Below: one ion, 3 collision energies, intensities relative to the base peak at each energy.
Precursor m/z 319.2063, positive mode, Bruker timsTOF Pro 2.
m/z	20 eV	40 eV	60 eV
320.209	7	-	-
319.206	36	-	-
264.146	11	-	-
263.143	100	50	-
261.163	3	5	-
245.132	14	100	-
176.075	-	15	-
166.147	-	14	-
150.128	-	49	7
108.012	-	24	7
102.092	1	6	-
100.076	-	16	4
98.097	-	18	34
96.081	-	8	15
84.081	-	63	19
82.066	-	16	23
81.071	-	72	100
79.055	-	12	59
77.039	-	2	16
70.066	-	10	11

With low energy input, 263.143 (C11H23N2O3S+) is the prominent product ion; with high energy input, 81.071 (C6H9+) is.
Question: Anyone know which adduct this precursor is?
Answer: [M+H]+
Question: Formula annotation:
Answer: C15H30N2O3S
Question: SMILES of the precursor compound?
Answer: CC1(C)CC(NCC2CCCC2NS(C)(=O)=O)C(C)(C)O1
